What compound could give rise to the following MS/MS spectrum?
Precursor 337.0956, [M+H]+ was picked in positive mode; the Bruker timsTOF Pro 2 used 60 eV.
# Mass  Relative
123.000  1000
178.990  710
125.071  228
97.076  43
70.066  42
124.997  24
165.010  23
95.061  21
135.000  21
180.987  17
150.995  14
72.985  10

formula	C16H17ClN2O4
smiles	COCCN1CCN(C(=O)c2oc3ccccc3c2Cl)CC1=O
